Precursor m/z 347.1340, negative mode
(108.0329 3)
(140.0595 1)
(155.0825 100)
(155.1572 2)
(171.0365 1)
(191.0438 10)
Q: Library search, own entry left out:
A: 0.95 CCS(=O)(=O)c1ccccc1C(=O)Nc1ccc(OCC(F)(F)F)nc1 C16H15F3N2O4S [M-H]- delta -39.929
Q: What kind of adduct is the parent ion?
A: [M-H]-
Q: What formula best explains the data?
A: C14H19F3N4O3
Q: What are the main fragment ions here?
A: 191.0438 C7H6F3N2O-; 155.0825 C7H11N2O2-; 108.0329 C5H4N2O-
Q: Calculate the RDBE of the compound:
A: 6
Q: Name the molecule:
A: N-propyl-2-({[6-(2,2,2-trifluoroethoxy)pyridin-3-yl]carbamoyl}amino)propanamide
Q: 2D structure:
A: CCCNC(=O)C(C)NC(=O)Nc1ccc(OCC(F)(F)F)nc1
Q: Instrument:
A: Bruker timsTOF Pro 2
Q: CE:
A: 20 eV
Q: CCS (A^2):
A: 183.2
